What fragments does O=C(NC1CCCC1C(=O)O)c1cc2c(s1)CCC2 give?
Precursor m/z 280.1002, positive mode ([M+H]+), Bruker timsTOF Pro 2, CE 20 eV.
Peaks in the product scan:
88.0760 2 C4H10NO+
95.0495 2 C6H7O+
112.0761 15 C6H10NO+
151.0216 100 C8H7OS+
164.0708 13
262.0901 30 C14H16NO2S+
280.1007 3 C14H18NO3S+
CCS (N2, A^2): 164.2
